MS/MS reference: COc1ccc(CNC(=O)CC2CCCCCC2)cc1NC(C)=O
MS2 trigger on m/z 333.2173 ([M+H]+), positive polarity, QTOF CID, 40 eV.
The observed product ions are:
77.039:2 91.054:3 109.052:2 109.065:3 121.053:12 124.076:13 136.076:21 137.060:4 146.061:27 178.087:100
Collision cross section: 182.2
